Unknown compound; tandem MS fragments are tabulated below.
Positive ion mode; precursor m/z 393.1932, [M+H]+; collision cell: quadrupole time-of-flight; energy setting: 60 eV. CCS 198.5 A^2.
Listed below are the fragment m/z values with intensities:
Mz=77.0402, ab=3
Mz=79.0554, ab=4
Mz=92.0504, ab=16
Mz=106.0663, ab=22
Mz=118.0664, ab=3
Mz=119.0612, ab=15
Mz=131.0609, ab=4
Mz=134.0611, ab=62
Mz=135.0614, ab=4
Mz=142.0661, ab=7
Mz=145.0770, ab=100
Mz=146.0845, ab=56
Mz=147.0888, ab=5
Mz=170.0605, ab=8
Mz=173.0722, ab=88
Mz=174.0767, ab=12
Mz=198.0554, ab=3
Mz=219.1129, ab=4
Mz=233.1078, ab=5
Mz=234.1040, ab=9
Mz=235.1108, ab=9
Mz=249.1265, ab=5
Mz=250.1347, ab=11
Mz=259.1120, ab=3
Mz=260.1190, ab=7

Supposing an [M+H]+ ion, M works out to 393.1932 - 1.0073 = 392.1859 Da.
Candidate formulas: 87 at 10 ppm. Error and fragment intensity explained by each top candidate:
C20H29N2O4P -1.5 ppm, 99%
C22H24N4O3 +2.8 ppm, 99%
C20H21FN8 -3.6 ppm, 99%
Both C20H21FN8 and C22H24N4O3 rationalize the MS/MS pattern to the same extent, and the correct formula is C22H24N4O3 (+2.8 ppm, RDBE 13).
Candidate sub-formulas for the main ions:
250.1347 C16H16N3+, loss of C6H9NO3
173.0722 C10H9N2O+, loss of C12H16N2O2
146.0845 C9H10N2+, loss of C13H15N2O3
145.0770 C9H9N2+, loss of C13H16N2O3
134.0611 C8H8NO+, loss of C14H17N3O2
119.0612 C7H7N2+, loss of C15H18N2O3
106.0663 C7H8N+, loss of C15H17N3O3
Fragment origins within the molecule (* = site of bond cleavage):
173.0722 *Cc1cc(=O)n2cccc(C)c2n1
134.0611 *Nc1ccc(C(*)=O)cc1C
106.0663 *Nc1ccc(*)cc1C
Conclusion: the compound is c12nc(CNc3ccc(C(=O)N4CCOCC4)cc3C)cc(=O)n1cccc2C, formula C22H24N4O3.
